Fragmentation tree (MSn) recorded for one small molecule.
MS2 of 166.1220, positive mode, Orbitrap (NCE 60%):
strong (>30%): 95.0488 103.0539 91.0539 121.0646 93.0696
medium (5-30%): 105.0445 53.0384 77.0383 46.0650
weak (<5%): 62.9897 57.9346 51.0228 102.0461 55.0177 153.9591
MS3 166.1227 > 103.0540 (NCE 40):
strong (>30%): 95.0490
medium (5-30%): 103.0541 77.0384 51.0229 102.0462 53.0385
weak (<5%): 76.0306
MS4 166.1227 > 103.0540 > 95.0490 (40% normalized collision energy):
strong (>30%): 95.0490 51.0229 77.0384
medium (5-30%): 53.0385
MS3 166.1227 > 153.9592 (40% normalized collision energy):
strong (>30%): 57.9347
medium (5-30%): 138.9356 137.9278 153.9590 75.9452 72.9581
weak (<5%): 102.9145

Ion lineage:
C10H16NO+ -(C2H9NO)-> C8H7+
ADDUCT: [M+H]+
FORMULA: C10H15NO
SMILES: CN(C)CCc1ccc(O)cc1
NAME: Hordenine
